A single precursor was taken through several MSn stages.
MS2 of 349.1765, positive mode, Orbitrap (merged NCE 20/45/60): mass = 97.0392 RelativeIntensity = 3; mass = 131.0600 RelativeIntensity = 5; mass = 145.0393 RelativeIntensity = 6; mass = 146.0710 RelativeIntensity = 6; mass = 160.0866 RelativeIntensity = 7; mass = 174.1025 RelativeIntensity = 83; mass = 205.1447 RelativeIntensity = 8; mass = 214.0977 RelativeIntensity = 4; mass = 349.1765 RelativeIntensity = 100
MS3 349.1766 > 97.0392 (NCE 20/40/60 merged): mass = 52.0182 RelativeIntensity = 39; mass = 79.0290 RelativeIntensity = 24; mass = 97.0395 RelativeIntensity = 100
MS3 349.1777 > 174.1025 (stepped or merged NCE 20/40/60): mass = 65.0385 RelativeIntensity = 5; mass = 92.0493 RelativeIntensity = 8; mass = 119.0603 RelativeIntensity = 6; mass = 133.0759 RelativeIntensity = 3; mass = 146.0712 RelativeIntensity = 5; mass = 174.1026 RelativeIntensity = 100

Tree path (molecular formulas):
C19H21N6O+ -(C9H9N3O)-> C10H12N3+
What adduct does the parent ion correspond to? [M+H]+. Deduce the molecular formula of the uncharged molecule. C19H20N6O. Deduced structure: C1CCc2cc(N3CC(N(C)C(=O)c4n[nH]c5ccccc45)C3)nnc21.
